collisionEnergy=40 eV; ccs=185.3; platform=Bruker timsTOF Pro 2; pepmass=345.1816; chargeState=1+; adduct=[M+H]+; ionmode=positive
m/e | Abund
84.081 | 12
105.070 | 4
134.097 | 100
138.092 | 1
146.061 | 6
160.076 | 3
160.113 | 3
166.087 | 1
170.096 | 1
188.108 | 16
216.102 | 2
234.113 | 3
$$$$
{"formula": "C19H24N2O4", "rdbe": "9", "smiles": "C1CCC(NC(=O)C2CC(=O)N(c3cccc(C)c3C)C2)(C(=O)O)C1", "name": "1-[1-(2,3-dimethylphenyl)-5-oxopyrrolidine-3-amido]cyclopentane-1-carboxylic acid"}
